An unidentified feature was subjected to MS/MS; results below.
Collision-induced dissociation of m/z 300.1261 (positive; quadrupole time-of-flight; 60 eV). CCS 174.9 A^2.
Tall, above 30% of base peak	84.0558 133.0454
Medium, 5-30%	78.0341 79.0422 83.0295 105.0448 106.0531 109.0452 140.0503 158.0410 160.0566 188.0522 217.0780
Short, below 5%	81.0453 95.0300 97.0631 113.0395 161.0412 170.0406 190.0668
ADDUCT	[M+H]+
FORMULA	C15H14FN5O
SMILES	c1cc(F)ccc1Oc1ccc(NCc2cnnn2C)nc1
